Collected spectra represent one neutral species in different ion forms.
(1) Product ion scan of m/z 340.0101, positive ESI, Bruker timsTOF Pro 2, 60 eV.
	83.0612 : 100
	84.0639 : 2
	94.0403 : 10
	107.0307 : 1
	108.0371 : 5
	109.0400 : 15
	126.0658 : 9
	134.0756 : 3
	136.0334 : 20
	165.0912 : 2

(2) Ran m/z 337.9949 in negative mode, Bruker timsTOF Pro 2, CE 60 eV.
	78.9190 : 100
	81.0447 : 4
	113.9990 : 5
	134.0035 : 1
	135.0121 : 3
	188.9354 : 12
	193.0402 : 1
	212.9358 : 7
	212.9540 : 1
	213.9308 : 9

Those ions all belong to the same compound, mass 339.0028 from 340.0101 as [M+H]+, 339.0022 from 337.9949 as [M-H]-.
FORMULA: C13H11BrFN3O2
FRAGMENTS: from the [M-H]- precursor, 213.9308 C7H2BrFNO-; 212.9358 C8H3BrFO-; 188.9354 C6H3BrFO-; 81.0447 C4H5N2-; 78.9190 Br-
SMILES: Cn1nccc1C(=O)NC1COc2cc(F)c(Br)cc21
